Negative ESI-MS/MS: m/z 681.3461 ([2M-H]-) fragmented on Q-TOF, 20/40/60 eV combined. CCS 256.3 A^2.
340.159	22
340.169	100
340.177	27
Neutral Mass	341.1773
Formula	C16H27N3O3S
Fragments	340.169 C16H26N3O3S-
